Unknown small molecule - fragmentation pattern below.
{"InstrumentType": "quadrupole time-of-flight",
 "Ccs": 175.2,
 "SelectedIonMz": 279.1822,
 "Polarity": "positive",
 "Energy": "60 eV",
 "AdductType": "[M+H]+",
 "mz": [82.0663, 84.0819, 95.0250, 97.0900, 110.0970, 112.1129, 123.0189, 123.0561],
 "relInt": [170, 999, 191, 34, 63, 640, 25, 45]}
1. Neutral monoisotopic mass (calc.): 278.1743
2. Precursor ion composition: C14H23N4O2+
3. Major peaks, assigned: 123.0561 C6H7N2O+; 112.1129 C7H14N+; 110.0970 C7H12N+; 97.0900 C6H11N+; 95.0250 C4H3N2O+; 84.0819 C5H10N+; 82.0663 C5H8N+
4. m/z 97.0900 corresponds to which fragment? C6H11N+
5. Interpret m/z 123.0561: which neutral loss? C8H16N2O
6. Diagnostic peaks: 84.0819 = tetrahydropyridinium (piperidine type)
7. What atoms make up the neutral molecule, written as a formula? C14H22N4O2
8. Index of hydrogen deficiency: 6
9. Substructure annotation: amide; tertiary amine; piperidine
10. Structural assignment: CCOc1cnc(C(=O)NC2CCCN(CC)C2)cn1
